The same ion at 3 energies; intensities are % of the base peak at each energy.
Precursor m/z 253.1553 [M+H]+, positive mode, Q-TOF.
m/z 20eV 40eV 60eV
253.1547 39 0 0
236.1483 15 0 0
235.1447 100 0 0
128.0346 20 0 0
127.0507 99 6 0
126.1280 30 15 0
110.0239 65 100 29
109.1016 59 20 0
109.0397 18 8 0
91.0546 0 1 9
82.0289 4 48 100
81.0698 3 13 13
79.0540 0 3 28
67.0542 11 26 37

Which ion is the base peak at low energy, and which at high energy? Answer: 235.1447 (C13H19N2O2+) and 82.0289 (C4H4NO+), respectively.
Question: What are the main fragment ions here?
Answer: 235.1447 C13H19N2O2+, 127.0507 C5H7N2O2+, 126.1280 C8H16N+, 110.0239 C5H4NO2+, 109.1016 C8H13+, 109.0397 C5H5N2O+, 82.0289 C4H4NO+, 81.0698 C6H9+
Question: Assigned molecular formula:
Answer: C13H20N2O3
Question: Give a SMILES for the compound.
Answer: o1ccc(CC(=O)NC2CCCCCC2CO)n1
